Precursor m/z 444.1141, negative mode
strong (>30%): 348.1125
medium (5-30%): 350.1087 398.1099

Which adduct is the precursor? [M+HCOO]-. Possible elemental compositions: C18H20ClF2N3O3 (-0.6 ppm), C11H26Cl2F2N5O2P (-2.6 ppm), C11H23F2NO12 (-7.4 ppm); 151 CHNOPSFCl formulas within 10 ppm. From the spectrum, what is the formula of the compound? C18H20ClF2N3O3. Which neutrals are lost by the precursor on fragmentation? CH2O2 (formic acid from the adduct) to 398.1099. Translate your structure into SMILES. Cc1nc2c(n1CCO)CCC(NC(=O)c1cc(Cl)ccc1OC(F)F)C2. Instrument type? Bruker timsTOF Pro 2. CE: 20 eV. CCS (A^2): 191.8.
